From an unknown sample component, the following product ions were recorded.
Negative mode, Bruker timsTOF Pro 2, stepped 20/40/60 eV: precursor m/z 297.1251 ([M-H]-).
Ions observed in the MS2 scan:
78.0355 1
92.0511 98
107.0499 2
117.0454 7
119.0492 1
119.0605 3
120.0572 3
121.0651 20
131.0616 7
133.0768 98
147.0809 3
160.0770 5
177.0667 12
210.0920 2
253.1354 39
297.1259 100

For [M-H]- the neutral molecule weighs 297.1251 + 1.0073 = 298.1324.
The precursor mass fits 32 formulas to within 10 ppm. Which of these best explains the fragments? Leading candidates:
C14H19FN2O4 -1.7 ppm, 99%
C17H18N2O3 +2.1 ppm, 100%
C11H19N6O2P +5.6 ppm, 100%
C10H15FN8O2 +7.3 ppm, 100%
Fragment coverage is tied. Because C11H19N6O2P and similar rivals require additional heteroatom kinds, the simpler C17H18N2O3 is chosen (+2.1 ppm; RDBE 10).
Which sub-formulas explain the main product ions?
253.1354 C16H17N2O-, loss of carbon dioxide (CO2)
177.0667 C9H9N2O2-, loss of C8H8O
133.0768 C8H9N2-, loss of C9H8O3
121.0651 C8H9O-, loss of C9H8N2O2
92.0511 C6H6N-, loss of C11H11NO3
Correct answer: Cc1ccc2c(c1)CN(Cc1ncccc1C(=O)O)CCO2 with formula C17H18N2O3
